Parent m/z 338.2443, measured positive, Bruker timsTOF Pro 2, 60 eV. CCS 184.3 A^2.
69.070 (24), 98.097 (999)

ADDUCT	[M+H]+
CANDIDATE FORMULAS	C18H31N3O3 (+1.4 ppm), C15H32FN3O4 (-2.0 ppm), C18H34ClF2N (+6.6 ppm); 16 CHNOPSFCl formulas within 10 ppm
FORMULA	C18H31N3O3
PRECURSOR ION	C18H32N3O3+
GROUPS	amide; tertiary amine; pyrrolidine
SMILES	CC1CCCN1CC(=O)N(C)C1CCN(C(=O)C2CCOCC2)C1
